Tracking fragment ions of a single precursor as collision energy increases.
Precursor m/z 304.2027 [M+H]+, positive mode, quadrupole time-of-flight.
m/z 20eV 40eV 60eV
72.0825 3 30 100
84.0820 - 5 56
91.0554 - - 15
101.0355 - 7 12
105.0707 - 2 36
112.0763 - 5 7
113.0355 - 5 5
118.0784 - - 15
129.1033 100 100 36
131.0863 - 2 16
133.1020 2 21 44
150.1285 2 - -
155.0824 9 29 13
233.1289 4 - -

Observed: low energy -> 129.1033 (C6H13N2O+) base peak; high energy -> 72.0825 (C4H10N+) base peak.
- Best-fit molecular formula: C17H25N3O2
- SMILES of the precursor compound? Cc1cc(C)cc(CCNC(=O)NCC(=O)N2CCCC2)c1
